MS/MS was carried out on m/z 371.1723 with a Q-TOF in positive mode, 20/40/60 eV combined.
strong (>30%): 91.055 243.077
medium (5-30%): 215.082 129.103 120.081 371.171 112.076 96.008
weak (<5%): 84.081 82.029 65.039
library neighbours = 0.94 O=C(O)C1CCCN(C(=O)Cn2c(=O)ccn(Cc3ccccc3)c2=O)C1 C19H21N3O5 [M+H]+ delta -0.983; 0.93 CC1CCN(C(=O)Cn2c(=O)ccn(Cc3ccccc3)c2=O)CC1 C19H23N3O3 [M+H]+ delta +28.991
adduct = [M+H]+
neutral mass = 370.1641
candidate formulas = C19H22N4O4 (+2.5 ppm), C15H26F3N2O3P (+4.6 ppm), C19H25ClF2N2O (+7.2 ppm); 76 CHNOPSFCl formulas within 10 ppm
formula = C19H22N4O4
fragments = 243.077 C13H11N2O3+, 215.082 C12H11N2O2+, 129.103 C6H13N2O+, 112.076 C6H10NO+, 96.008 C4H2NO2+, 91.055 C7H7+
smiles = NC(=O)C1CCN(C(=O)Cn2c(=O)ccn(Cc3ccccc3)c2=O)CC1
